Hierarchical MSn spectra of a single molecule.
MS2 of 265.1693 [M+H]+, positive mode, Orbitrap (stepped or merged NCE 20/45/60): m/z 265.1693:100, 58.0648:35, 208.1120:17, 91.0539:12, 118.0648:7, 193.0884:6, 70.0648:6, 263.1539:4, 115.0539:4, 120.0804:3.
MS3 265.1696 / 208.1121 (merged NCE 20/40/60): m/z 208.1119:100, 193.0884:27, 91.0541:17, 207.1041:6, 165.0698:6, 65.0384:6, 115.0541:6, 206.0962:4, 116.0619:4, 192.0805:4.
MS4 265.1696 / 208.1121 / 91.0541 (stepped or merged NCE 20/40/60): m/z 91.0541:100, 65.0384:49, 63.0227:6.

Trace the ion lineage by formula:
C18H21N2+, minus C3H7N gives C15H14N+, minus C8H7N gives C7H7+
Elemental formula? C18H20N2
Can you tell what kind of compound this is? Dibenzazepines
Any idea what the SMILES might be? CN1CCN2c3ccccc3Cc3ccccc3C2C1
Compound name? mianserin
